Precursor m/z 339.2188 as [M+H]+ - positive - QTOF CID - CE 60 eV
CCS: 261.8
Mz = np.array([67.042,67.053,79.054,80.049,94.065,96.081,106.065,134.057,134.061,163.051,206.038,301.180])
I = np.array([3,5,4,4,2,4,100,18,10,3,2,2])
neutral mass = 338.2107
candidate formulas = C20H26N4O (+2.5 ppm), C19H31ClN2O (-2.9 ppm), C16H34O5S (-3.5 ppm), C10H24F2N10O (+3.7 ppm); 24 CHNOPSFCl formulas within 10 ppm
formula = C20H26N4O
fragments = 134.061 C8H8NO+, 106.065 C7H8N+, 80.049 C5H6N+, 79.054 C6H7+, 67.053 C5H7+
groups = amide; secondary amine; benzene ring; pyrrolidine; imidazole
smiles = CC1NCCC1C(=O)N1CCc2c(ncn2CCc2ccccc2)C1
